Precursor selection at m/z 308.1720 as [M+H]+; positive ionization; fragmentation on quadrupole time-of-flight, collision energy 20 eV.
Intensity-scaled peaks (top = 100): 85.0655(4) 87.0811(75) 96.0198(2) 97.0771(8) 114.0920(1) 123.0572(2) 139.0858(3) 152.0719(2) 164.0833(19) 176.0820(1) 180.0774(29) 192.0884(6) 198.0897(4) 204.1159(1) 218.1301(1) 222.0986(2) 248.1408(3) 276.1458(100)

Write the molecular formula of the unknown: C14H21N5O3. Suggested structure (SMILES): CCC(C)(OC)c1noc(-c2cn(C3CCOCC3)nn2)n1. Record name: 3-(2-methoxybutan-2-yl)-5-[1-(oxan-4-yl)-1H-1,2,3-triazol-4-yl]-1,2,4-oxadiazole.
